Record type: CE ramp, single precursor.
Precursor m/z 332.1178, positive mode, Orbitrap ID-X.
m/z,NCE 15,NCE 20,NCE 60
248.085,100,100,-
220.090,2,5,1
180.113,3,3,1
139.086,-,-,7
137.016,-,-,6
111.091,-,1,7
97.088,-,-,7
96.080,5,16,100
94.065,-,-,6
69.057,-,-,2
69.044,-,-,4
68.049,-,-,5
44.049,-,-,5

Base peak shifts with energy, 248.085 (C12H14N3OS+) first, then 96.080 (C6H10N+) at the top of the ramp.
Q: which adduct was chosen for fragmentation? [M+H]+
Give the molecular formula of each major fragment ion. 248.085 C12H14N3OS+, 96.080 C6H10N+
Based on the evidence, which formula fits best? C15H17N5O2S
Structure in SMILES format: Cc1noc(C2CCCCN2Cc2nc(-c3cccs3)no2)n1
Known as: 2-(3-METHYL-1,2,4-OXADIAZOL-5-YL)-1-{[3-(THIOPHEN-2-YL)-1,2,4-OXADIAZOL-5-YL]METHYL}PIPERIDINE
